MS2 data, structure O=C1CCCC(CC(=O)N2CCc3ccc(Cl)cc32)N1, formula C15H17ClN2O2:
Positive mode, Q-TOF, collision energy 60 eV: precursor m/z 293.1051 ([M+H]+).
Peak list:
mz,Intensity,label
162.0109,15,C9H5ClN+
154.0423,28,C8H9ClN+
145.0528,5,
143.0721,4,C10H9N+
127.0425,3,C9H5N+
119.0733,100,C8H9N+
118.0655,45,C8H8N+
117.0588,6,C8H7N+
98.0605,78,C5H8NO+
91.0545,5,C7H7+
70.0659,11,C4H8N+
CCS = 171.8
